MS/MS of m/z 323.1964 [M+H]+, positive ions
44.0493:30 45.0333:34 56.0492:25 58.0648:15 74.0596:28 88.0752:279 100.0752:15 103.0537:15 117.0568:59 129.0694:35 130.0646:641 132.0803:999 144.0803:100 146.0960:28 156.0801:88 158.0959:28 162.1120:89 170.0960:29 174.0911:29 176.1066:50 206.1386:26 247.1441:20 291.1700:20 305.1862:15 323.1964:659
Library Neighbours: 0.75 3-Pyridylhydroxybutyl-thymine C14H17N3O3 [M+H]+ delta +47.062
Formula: C17H26N2O4
Smiles: COCC(O)CN(CCO)CC(O)Cn1ccc2ccccc21
Name: 1-[(2-HYDROXY-3-METHOXYPROPYL)(2-HYDROXYETHYL)AMINO]-3-(1H-INDOL-1-YL)PROPAN-2-OL
Instrument: Orbitrap ID-X
Collision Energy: stepped or merged NCE 20/30/60
